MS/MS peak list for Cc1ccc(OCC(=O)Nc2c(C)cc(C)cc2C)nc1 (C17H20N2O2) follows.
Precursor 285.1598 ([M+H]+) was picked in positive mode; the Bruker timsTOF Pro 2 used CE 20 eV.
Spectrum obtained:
92.0501   3% "C6H6N+" | 94.0653   3% "C6H8N+" | 122.0609   12% "C7H8NO+" | 150.0557   100% "C8H8NO2+"
CCS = 237.8
